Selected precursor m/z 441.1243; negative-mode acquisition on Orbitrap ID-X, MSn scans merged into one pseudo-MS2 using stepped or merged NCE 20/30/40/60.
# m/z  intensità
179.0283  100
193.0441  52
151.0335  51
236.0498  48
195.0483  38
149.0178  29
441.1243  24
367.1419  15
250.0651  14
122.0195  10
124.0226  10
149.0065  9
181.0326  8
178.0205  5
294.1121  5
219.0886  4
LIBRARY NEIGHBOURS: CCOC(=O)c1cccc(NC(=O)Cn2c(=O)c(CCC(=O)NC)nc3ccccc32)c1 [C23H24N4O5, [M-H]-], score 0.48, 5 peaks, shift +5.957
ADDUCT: [M-H]-
FORMULA: C21H22N4O5S
FRAGMENTS: 250.0651 C11H12N3O2S-, 236.0498 C10H10N3O2S-, 149.0065 C8H5OS-
SMILES: CCOC(=O)c1ccc(NC(=O)CSc2c(C)cnc3c2c(=O)n(C)c(=O)n3C)cc1
